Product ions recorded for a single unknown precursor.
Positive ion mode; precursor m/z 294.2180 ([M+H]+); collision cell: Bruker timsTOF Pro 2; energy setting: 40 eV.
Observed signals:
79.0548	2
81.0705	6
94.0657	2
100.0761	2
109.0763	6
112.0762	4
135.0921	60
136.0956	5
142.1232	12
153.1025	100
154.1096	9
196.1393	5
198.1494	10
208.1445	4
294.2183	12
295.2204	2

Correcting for [M+H]+, the parent compound comes out at 294.2180 - 1.0073 = 293.2107 Da.
Filtering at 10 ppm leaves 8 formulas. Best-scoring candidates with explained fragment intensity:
C9H27N9S -1.0 ppm, 7%
C16H27N3O2 +1.4 ppm, 91%
C9H24FN9O +6.6 ppm, 12%
Fragment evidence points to C16H27N3O2; deviation +1.4 ppm, 5 rings plus double bonds.
Main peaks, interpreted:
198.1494 C11H20NO2+, loss of C5H8N2
153.1025 C8H13N2O+, loss of C8H15NO
142.1232 C8H16NO+, loss of C8H12N2O
135.0921 C8H11N2+, loss of C8H17NO2
112.0762 C6H10NO+, loss of C10H18N2O
109.0763 C6H9N2+, loss of C10H19NO2
81.0705 C6H9+, loss of C10H19N3O2
Give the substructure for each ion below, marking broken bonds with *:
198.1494 *CC1CN(CC2CCCCO2)CCO1
135.0921 *CC(*)Cn1nc(C)cc1C
109.0763 *Cn1nc(C)cc1C
Which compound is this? 2-[(3,5-dimethyl-1H-pyrazol-1-yl)methyl]-4-[(oxan-2-yl)methyl]morpholine, C16H27N3O2, SMILES Cc1cc(C)n(CC2CN(CC3CCCCO3)CCO2)n1.
